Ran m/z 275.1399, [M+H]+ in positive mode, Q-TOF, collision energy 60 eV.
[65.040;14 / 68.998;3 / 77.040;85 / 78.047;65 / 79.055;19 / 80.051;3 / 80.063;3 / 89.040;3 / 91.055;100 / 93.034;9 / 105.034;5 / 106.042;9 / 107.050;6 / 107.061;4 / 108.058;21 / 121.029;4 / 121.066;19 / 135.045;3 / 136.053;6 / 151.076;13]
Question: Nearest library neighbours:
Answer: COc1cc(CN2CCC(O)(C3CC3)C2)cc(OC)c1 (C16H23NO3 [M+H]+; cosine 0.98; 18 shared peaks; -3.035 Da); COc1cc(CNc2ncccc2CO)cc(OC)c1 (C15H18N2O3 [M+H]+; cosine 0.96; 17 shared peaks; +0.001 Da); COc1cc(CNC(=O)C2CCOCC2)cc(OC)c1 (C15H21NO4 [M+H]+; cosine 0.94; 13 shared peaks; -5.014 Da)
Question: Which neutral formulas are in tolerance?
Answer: C15H18N2O3 (+3.2 ppm), C11H22F3O2P (+6.1 ppm), C15H21ClF2 (+9.6 ppm); 19 CHNOPSFCl formulas within 10 ppm
Question: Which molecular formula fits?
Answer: C15H18N2O3
Question: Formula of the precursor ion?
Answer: C15H19N2O3+
Question: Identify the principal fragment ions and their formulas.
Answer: 91.055 C7H7+, 78.047 C6H6+, 77.040 C6H5+
Question: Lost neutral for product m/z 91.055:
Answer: C8H12N2O3
Question: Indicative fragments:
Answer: 91.055 = benzyl/tropylium, 77.040 = phenyl
Question: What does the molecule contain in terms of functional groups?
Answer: alcohol, methoxy, benzene ring, pyridine
Question: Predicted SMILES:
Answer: COc1cc(CNc2ccc(CO)cn2)cc(OC)c1
Question: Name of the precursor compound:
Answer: (6-{[(3,5-dimethoxyphenyl)methyl]amino}pyridin-3-yl)methanol
